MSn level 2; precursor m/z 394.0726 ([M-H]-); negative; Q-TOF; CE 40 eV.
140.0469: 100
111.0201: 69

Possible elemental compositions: C16H15ClFN5O4 (+0.5 ppm), C25H17NS2 (-0.9 ppm), C12H16F3N7OS2 (-2.8 ppm), C18H15F2NO7 (-4.5 ppm); 176 CHNOPSFCl formulas within 10 ppm
Which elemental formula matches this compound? C16H15ClFN5O4
Which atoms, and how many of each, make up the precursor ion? C16H14ClFN5O4-
What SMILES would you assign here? O=C1NC(=O)C2(CN(C(=O)NC3CC(=O)N(c4ccc(Cl)c(F)c4)C3)C2)N1
